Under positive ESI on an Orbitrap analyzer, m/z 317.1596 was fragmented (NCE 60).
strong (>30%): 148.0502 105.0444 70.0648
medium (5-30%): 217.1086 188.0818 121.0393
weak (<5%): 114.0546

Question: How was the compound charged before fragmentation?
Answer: [M+H]+
Question: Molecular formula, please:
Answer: C16H20N4O3
Question: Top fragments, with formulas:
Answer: 148.0502 C7H6N3O+; 105.0444 C6H5N2+; 70.0648 C4H8N+
Question: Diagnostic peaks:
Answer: 70.0648 = pyrrolinium (proline/pyrrolidine immonium)
Question: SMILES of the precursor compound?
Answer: O=C(OC(C)(C)C)N1CCCC1c1nc(-c2ccncc2)no1
